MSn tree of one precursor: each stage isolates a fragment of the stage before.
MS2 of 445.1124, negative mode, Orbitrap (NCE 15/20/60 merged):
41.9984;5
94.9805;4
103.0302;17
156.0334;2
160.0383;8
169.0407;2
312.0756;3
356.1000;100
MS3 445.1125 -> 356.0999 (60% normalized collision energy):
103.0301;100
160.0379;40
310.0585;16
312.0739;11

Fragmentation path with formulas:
C21H16F3N4O4- -(C2H3NO3)-> C19H13F3N3O-
adduct: [M+HCOO]-
formula: C20H15F3N4O2
class: Trifluoromethylbenzenes
smiles: c1(C2NC(=O)N(c3cccc(C(F)(F)F)c3)C(C)=C2C(C)=O)ccc(C#N)nc1
